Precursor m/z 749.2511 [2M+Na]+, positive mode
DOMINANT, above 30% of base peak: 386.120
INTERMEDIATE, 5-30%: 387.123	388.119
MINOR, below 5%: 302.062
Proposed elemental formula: C19H22FNO3S. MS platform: Bruker timsTOF Pro 2. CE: 20/40/60 eV combined. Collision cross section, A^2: 264.8.
